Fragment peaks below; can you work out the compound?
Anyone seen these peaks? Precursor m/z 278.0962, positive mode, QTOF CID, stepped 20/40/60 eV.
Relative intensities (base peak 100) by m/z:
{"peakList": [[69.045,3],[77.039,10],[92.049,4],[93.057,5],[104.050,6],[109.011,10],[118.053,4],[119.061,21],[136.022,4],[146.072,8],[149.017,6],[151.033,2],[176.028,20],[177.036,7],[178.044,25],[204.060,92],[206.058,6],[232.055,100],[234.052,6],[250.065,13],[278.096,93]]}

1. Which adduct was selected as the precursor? [M+H]+
2. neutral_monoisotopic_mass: 277.0885
3. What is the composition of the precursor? C13H16N3O2S+
4. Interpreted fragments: 250.065 C11H12N3O2S+, 232.055 C11H10N3OS+, 204.060 C10H10N3S+, 178.044 C8H8N3S+, 176.028 C8H6N3S+
5. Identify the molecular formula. C13H15N3O2S
6. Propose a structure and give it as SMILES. CCOC(=O)C(C)Sc1ncn(-c2ccccc2)n1
